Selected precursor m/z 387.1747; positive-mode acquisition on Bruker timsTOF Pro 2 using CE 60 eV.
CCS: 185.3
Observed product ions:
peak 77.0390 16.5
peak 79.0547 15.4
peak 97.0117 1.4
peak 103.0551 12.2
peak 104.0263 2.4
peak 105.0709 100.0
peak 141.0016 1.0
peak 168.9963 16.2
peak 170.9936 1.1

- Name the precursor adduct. [M+H]+
- What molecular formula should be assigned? C21H26N2O3S
- Tentative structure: CCS(=O)(=O)c1ccccc1C(=O)N1CCN(Cc2ccccc2C)CC1
